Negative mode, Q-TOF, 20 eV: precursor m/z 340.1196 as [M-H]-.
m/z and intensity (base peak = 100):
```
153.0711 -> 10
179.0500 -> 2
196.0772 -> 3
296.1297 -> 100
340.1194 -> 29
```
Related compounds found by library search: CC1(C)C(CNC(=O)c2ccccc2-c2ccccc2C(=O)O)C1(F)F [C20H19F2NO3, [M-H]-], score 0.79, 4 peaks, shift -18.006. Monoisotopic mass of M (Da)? 341.1263. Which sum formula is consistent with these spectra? C19H19NO5. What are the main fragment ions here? 296.1297 C18H18NO3-, 196.0772 C13H10NO-, 153.0711 C12H9-. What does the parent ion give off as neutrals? CO2 (carbon dioxide) to 296.1297. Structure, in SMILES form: O=C(O)c1ccccc1-c1ccccc1C(=O)NCC1COCCO1.
